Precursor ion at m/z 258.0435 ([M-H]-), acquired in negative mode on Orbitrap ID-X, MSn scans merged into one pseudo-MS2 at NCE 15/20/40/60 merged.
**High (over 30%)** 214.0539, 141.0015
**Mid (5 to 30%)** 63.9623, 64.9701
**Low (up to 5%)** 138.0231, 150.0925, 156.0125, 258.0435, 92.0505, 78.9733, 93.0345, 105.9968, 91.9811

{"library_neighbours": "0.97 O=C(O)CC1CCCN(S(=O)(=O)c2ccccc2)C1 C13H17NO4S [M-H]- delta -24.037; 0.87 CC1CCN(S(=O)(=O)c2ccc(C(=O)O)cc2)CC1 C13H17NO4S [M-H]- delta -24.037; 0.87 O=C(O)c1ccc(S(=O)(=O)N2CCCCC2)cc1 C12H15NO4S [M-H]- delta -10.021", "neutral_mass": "259.0514", "formula": "C10H13NO5S", "fragments": "214.0539 C9H12NO3S-, 141.0015 C6H5O2S-, 63.9623 O2S-", "neutral_losses": "CO2 (carbon dioxide) to 214.0539", "smiles": "COCCNS(=O)(=O)c1ccccc1C(=O)O"}
